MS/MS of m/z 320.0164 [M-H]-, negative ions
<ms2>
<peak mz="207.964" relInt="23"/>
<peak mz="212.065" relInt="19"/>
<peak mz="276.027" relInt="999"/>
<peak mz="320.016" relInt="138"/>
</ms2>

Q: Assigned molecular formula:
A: C12H13ClFNO4S
Q: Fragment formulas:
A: 276.027 C11H12ClFNO2S-
Q: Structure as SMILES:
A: CC1(C(=O)O)CCN(S(=O)(=O)c2cc(F)ccc2Cl)C1
Q: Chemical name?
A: 1-(2-chloro-5-fluorobenzenesulfonyl)-3-methylpyrrolidine-3-carboxylic acid
Q: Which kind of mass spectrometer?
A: Bruker timsTOF Pro 2
Q: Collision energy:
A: 20 eV
Q: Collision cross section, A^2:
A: 163.6
